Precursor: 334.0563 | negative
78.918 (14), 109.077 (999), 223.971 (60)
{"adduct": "[M-H]-", "formula": "C15H18BrN3O", "fragments": "223.971 C9H7BrNO-; 109.077 C6H9N2-", "rdbe": "8", "smiles": "Cc1nn(CCC(=O)Nc2ccc(Br)cc2)c(C)c1C", "name": "N-(4-bromophenyl)-3-(3,4,5-trimethyl-1H-pyrazol-1-yl)propanamide", "instrument": "Bruker timsTOF Pro 2", "collision_energy": "40 eV", "ccs": "178.1"}
